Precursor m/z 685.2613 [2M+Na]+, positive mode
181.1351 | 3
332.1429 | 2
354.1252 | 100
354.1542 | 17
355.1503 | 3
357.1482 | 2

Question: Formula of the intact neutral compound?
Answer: C17H21N3O2S
Question: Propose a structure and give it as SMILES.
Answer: Cc1nc2c(s1)CCCC2CN(C)C(=O)c1ccn(C)c(=O)c1
Question: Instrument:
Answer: Bruker timsTOF Pro 2
Question: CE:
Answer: 40 eV
Question: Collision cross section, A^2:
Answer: 252.3
